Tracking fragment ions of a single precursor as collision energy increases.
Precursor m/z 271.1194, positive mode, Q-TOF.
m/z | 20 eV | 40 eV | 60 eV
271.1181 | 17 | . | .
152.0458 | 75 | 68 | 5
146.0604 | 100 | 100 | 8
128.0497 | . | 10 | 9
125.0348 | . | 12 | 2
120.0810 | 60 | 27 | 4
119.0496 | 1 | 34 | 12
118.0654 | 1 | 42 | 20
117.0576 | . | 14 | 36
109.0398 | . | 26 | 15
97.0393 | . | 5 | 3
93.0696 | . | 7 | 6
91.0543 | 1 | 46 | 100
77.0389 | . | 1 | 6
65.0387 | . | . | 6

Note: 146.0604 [C9H8NO+] is the top peak at low CE, replaced by 91.0543 [C7H7+] once the energy is high.
- How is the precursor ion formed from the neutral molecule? [M+H]+
- Which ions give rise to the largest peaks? 152.0458 C6H6N3O2+; 146.0604 C9H8NO+; 120.0810 C8H10N+; 118.0654 C8H8N+; 117.0576 C8H7N+; 109.0398 C5H5N2O+; 91.0543 C7H7+
- What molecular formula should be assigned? C14H14N4O2
- Structural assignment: Cn1ccnc(NC(=O)N2Cc3ccccc3C2)c1=O
